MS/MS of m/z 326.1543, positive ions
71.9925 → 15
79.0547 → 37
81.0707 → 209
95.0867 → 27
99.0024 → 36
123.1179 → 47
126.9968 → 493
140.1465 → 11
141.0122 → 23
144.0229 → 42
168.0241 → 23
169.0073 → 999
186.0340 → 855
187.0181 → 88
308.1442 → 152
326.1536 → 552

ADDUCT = [M+H]+
FORMULA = C15H23N3O3S
FRAGMENTS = 169.0073 C6H5N2O2S+; 126.9968 C4H3N2OS+; 81.0707 C6H9+
SMILES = C1CCCC(C(CCO)NC(=O)c2csc(NC(C)=O)n2)C1
INSTRUMENT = Bruker timsTOF Pro 2
COLLISION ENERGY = 20/40/60 eV combined
CCS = 269.6
